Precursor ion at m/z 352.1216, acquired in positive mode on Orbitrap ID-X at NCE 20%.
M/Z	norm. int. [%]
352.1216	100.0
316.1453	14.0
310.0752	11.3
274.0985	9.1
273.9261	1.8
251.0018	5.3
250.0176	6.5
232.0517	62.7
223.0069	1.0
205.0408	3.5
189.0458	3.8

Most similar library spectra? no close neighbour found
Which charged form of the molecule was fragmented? [M+H]+
Calc. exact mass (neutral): 351.1150
Formulas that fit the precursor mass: C17H21NO5S (+0.8 ppm), C17H19ClFN3O2 (-1.9 ppm), C8H21ClF2N7O2P (-2.2 ppm), C12H16F3N5O4 (-3.2 ppm), C11H24Cl2FN3O4 (+4.4 ppm); 39 CHNOPSFCl formulas within 5 ppm
Anyone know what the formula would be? C17H19ClFN3O2
Peak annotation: 316.1453 C17H19FN3O2+; 310.0752 C14H14ClFN3O2+; 274.0985 C14H13FN3O2+; 251.0018 C11H5ClFN2O2+; 250.0176 C11H6ClFN3O+; 232.0517 C11H7FN3O2+; 189.0458 C10H6FN2O+
Which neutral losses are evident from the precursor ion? ClH (hydrogen chloride) to 316.1453; C3H6 (propene) to 310.0752
Candidate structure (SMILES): CC(C)N(C(=O)c1cc(F)ccc1Oc1cncnc1Cl)C(C)C
